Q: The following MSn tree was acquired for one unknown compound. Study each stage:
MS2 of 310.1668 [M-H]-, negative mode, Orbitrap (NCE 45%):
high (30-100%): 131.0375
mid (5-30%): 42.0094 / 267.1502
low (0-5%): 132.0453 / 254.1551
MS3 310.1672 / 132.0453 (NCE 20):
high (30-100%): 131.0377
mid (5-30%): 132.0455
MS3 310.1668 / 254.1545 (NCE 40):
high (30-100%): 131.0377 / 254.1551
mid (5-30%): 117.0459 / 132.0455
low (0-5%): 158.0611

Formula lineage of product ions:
C17H20N5O-, minus C9H14N4 gives C8H6NO-
Composition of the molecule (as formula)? C17H21N5O
Canonical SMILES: [nH]1nnc(-c2ccccc2NC(=O)C2CCC(C3CC3)CC2)n1
